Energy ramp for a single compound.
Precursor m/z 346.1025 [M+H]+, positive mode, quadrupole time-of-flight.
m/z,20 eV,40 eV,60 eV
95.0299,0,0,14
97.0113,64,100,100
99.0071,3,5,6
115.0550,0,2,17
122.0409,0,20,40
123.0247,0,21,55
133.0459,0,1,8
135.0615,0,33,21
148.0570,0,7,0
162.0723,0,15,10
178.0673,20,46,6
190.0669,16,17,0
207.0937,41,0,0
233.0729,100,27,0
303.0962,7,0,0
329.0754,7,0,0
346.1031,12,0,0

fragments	233.0729 C12H10FN2O2+, 207.0937 C11H12FN2O+, 190.0669 C11H9FNO+, 178.0673 C10H9FNO+, 162.0723 C10H9FN+, 95.0299 C6H4F+
formula	C17H16FN3O2S
smiles	O=C(NCCc1coc(-c2ccc(F)cc2)n1)NCc1cccs1
